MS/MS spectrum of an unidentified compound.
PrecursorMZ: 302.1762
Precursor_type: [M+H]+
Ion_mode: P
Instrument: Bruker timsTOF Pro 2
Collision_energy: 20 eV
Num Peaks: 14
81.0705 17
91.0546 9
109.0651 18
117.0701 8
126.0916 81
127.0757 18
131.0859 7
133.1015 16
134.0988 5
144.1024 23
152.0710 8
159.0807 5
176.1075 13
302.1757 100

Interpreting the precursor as [M+H]+ gives M = 302.1762 - 1.0073, i.e. 301.1689 Da.
17 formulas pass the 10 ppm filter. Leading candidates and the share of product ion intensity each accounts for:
C15H24FNO4 0.0 ppm, 76%
C18H23NO3 +3.8 ppm, 90%
C12H24N5O2P +7.2 ppm, 88%
C15H27NO3S -7.4 ppm, 76%
C11H20FN7O2 +8.9 ppm, 88%
The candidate C18H23NO3 wins on explained fragment intensity; error +3.8 ppm, RDBE 8.
Going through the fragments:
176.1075 C11H14NO+, loss of C7H10O2
152.0710 C8H10NO2+, loss of C10H14O
144.1024 C7H14NO2+, loss of C11H10O
133.1015 C10H13+, loss of C8H11NO3
127.0757 C7H11O2+, loss of C11H13NO
126.0916 C7H12NO+, loss of C11H12O2
109.0651 C7H9O+, loss of C11H15NO2
91.0546 C7H7+, loss of C11H17NO3; benzyl/tropylium
81.0705 C6H9+, loss of C12H15NO3
Explained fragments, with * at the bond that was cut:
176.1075 *NC(=O)CC(C=C)c1ccccc1
152.0710 *C(=O)NC1CCC(C(*)=O)CC1
144.1024 *NC1CCC(C(=O)O)CC1
133.1015 *CC(C=C)c1ccccc1
Formula C18H23NO3 - structure C=CC(CC(=O)NC1CCC(C(=O)O)CC1)c1ccccc1.
